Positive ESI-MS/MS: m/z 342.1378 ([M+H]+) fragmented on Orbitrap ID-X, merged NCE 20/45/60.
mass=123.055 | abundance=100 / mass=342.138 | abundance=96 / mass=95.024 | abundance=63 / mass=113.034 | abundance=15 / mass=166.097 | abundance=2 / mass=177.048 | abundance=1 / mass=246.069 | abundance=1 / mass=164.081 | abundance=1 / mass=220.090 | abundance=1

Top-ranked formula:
C17H19N5OS
What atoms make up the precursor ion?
C17H20N5OS+
Major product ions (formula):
123.055 C6H7N2O+, 95.024 C4H3N2O+
Give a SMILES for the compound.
CCn1nccc1C(=O)N1CCN(c2nc3ccccc3s2)CC1
